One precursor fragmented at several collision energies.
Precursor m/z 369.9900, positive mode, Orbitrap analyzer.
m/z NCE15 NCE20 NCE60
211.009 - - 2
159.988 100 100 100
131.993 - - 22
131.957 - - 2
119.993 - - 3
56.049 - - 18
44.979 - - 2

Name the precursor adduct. [M+H]+
What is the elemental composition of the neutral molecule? C14H12ClN3OS3
Translate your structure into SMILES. O=C(CSC1=NCCS1)Nc1nc(-c2ccc(Cl)cc2)cs1
Known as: N-[4-(4-chlorophenyl)-1,3-thiazol-2-yl]-2-(4,5-dihydro-1,3-thiazol-2-ylsulfanyl)acetamide
